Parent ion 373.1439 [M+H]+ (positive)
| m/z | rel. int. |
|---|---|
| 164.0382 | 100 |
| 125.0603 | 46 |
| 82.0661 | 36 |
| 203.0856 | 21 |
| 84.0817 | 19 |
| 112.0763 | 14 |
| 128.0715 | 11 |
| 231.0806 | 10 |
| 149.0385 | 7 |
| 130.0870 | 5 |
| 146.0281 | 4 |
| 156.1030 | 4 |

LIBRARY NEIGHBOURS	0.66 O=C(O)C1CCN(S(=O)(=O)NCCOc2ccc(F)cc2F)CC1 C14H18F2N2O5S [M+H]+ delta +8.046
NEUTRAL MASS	372.1355
FORMULA	C16H24N2O6S
DIAGNOSTIC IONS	84.0817 = tetrahydropyridinium (piperidine type)
SMILES	COc1cccc(OC(C)CNS(=O)(=O)N2CCC(C(=O)O)CC2)c1
NAME	1-{[2-(3-methoxyphenoxy)propyl]sulfamoyl}piperidine-4-carboxylic acid
INSTRUMENT	Bruker timsTOF Pro 2
COLLISION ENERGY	40 eV
CCS	178.8
